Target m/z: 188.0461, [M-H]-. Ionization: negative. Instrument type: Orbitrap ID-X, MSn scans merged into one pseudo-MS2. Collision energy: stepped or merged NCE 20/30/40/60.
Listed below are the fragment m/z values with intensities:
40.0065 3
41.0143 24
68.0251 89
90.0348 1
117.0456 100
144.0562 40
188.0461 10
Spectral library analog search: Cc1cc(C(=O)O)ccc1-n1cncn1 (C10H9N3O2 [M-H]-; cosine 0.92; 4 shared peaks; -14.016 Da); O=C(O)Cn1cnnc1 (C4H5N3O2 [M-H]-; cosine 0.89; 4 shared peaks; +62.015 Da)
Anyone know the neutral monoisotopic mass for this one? 189.0538
Formulas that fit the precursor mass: C6H11ClF3N (+0.9 ppm), C9H7N3O2 (-2.4 ppm)
Which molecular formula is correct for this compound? C9H7N3O2
State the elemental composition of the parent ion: C9H6N3O2-
What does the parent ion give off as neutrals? CO2 (carbon dioxide) to 144.0562
Connectivity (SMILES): O=C(O)c1cccc(-n2cncn2)c1
